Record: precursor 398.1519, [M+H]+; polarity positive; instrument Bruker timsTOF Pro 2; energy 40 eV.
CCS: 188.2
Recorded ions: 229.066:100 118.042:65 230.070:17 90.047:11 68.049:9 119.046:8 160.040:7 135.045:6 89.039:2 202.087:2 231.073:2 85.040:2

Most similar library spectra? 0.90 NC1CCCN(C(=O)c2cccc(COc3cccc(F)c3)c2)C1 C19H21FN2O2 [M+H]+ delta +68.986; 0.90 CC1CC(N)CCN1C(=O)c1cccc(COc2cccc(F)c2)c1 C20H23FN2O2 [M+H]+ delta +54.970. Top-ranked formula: C21H20FN3O4. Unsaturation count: 13. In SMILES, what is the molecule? Cc1nnc(C2CC(O)CN2C(=O)c2cccc(COc3cccc(F)c3)c2)o1.
